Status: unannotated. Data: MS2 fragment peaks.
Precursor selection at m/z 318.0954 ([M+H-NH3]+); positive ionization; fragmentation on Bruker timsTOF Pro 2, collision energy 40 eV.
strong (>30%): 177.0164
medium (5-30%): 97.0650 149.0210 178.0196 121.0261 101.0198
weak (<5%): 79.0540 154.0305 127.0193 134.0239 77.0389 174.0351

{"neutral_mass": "334.1140", "fragments": "177.0164 C7H4F3O2+; 149.0210 C6H4F3O+; 97.0650 C6H9O+", "formula": "C14H17F3N2O4", "rdbe": "6", "groups": "amide; furan; trifluoromethyl", "smiles": "FC(F)(F)c1oc(C)cc1C(=O)NCC1(C(N)=O)CCOCC1"}
